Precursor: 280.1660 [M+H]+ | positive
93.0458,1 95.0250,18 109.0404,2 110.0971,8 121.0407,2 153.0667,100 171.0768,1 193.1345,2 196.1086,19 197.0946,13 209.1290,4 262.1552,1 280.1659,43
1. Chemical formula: C14H21N3O3
2. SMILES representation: COCCn1ccc(C(=O)N2CCOC(C3CC3)C2)n1
3. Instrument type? Bruker timsTOF Pro 2
4. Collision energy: stepped 20/40/60 eV
5. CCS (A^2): 166.6
